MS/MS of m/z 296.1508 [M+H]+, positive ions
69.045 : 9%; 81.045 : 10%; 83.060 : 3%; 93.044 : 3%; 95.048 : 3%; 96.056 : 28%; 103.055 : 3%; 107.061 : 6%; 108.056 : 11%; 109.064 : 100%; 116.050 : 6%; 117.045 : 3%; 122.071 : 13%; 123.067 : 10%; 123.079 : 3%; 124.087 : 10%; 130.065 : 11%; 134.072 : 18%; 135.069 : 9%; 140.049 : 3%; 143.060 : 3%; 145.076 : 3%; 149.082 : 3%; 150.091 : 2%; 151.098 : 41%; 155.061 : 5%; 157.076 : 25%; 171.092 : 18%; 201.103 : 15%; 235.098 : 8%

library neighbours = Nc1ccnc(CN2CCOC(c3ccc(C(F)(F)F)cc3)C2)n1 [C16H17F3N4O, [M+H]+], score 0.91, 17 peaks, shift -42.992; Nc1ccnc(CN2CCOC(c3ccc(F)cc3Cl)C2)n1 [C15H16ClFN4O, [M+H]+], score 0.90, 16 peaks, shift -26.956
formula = C16H17N5O
precursor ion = C16H18N5O+
fragments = 171.092 C11H11N2+, 157.076 C10H9N2+, 151.098 C7H11N4+, 134.072 C7H8N3+, 96.056 C4H6N3+
groups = tertiary amine; nitrile; benzene ring; morpholine; pyrimidine
smiles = N#Cc1cccc(C2CN(Cc3nccc(N)n3)CCO2)c1
instrument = Bruker timsTOF Pro 2
collision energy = 40 eV
ccs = 172.5
